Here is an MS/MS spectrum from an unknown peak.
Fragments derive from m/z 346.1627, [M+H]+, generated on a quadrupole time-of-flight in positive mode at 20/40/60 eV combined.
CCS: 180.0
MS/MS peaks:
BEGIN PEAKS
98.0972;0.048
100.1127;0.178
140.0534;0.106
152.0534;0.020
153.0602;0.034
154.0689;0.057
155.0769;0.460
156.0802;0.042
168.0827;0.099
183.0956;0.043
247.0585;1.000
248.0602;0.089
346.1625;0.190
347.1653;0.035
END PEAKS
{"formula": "C15H27N3O2S2", "smiles": "CC1CCCCN1S(=O)(=O)NCCc1nc(C(C)(C)C)cs1"}
